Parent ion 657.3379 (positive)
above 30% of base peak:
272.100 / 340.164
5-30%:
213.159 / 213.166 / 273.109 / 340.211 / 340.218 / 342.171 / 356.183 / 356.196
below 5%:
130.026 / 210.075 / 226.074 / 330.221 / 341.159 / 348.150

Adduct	[2M+Na]+
Neutral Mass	317.1739
Formula	C17H23N3O3
Fragments	340.164 C17H23N3NaO3+, 130.026 C6H5NNaO+
Smiles	O=C1CCCC(C(=O)NCc2cccnc2OC2CCCC2)N1
Instrument	Bruker timsTOF Pro 2
Collision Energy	60 eV
Ccs	256.9
